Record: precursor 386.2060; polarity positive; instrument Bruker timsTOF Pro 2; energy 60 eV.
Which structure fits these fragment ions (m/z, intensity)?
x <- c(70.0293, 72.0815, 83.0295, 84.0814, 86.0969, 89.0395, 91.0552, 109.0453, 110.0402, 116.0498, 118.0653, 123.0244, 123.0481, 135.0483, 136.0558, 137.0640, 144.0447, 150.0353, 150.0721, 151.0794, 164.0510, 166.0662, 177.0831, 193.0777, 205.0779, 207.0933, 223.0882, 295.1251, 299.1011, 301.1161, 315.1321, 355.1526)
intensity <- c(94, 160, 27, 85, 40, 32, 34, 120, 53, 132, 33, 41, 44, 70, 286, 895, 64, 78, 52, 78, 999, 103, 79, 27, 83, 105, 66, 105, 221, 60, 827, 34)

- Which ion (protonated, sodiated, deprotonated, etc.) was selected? [M+H]+
- Candidate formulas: C19H26F3N3O2 (+2.6 ppm), C14H27N9O2S (-5.5 ppm), C16H27N5O6 (+6.7 ppm); 63 CHNOPSFCl formulas within 10 ppm
- Deduce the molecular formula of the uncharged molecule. C19H26F3N3O2
- Any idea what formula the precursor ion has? C19H27F3N3O2+
- Identify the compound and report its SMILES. CCN1CCN(c2ccc(C(=O)N3CCOCC3CC(F)F)cc2F)CC1
